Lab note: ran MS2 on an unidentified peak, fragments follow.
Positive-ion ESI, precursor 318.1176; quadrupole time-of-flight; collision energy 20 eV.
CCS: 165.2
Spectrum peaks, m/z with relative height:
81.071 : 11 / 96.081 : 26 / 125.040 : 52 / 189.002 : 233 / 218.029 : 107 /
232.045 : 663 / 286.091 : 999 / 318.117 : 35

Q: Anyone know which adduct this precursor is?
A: [M+H]+
Q: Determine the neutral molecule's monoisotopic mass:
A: 317.1097
Q: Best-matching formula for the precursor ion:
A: C14H21FNO4S+
Q: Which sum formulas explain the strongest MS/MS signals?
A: 286.091 C13H17FNO3S+; 232.045 C9H11FNO3S+; 218.029 C8H9FNO3S+; 189.002 C7H6FO3S+; 125.040 C7H6FO+
Q: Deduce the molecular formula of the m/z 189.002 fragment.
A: C7H6FO3S+
Q: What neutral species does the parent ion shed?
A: CH4O (methanol) to 286.091
Q: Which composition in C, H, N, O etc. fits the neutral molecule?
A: C14H20FNO4S
Q: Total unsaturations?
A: 5
Q: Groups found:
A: methoxy, sulfonamide, benzene ring, aryl fluoride
Q: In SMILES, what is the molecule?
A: C1CCC(OC)CCN1S(=O)(=O)c1ccc(F)c(OC)c1
